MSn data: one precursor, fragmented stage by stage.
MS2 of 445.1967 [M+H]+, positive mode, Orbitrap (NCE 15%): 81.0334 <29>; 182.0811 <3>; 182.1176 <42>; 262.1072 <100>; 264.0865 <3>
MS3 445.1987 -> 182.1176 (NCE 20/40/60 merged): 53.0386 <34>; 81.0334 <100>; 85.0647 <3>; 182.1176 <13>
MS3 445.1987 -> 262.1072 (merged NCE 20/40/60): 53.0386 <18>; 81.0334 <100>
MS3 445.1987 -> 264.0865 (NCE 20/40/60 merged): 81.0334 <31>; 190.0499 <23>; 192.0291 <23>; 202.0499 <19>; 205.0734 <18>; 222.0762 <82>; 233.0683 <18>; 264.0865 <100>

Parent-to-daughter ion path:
C23H29N2O7+ -(C13H13NO5)-> C10H16NO2+
C23H29N2O7+ -(C9H13NO3)-> C14H16NO4+
C23H29N2O7+ -(C10H15NO2)-> C13H14NO5+
Assigned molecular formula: C23H28N2O7
Identify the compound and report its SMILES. COc1cc(NC(=O)C2C3C=CC4(CN(CC5CCCO5)C(=O)C24)O3)cc(OC)c1OC
